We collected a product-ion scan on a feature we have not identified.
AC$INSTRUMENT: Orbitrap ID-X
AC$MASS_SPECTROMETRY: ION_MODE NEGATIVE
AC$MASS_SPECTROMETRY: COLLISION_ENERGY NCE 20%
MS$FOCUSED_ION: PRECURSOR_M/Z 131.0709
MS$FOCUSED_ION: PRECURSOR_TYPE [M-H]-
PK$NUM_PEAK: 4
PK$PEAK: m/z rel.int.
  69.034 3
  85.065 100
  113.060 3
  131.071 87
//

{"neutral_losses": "H2O (water) to 113.060; CH2O2 (formic acid (or H2O + CO)) to 85.065", "formula": "C6H12O3", "name": "(R)-2-Hydroxy-4-methylpentanoic acid", "smiles": "C(C(C)C)C(O)C(=O)O", "reported_from": "Homo sapiens, Annona muricata"}
